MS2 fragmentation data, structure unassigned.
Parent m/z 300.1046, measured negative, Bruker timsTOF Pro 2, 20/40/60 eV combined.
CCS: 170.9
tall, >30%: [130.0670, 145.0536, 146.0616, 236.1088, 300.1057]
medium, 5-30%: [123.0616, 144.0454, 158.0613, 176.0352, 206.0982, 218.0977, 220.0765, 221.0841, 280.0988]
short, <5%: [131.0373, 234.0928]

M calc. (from [M-H]-): 300.1046 + 1.0073 = 301.1119 Da
Elemental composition C17H16FNO3 (+1.5 ppm, RDBE 10), picked from 40 formulas within 10 ppm.
Product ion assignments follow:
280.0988 C17H14NO3-, loss of hydrogen fluoride (FH)
220.0765 C15H10NO-, loss of C2H5FO2
146.0616 C9H8NO-, loss of C8H7FO2
145.0536 C9H7NO-, loss of C8H8FO2
144.0454 C9H6NO-, loss of C8H9FO2
Each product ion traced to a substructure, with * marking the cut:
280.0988 *c1ccccc1C(C)C(=O)NCc1cccc(C(=O)O)c1
146.0616 *NC(=O)C(C)c1ccccc1*
145.0536 *NC(=O)C(C)c1ccccc1*
144.0454 *NC(=O)C(C)c1ccccc1*
Record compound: 3-{[2-(2-fluorophenyl)propanamido]methyl}benzoic acid [C17H16FNO3] CC(C(=O)NCc1cccc(C(=O)O)c1)c1ccccc1F
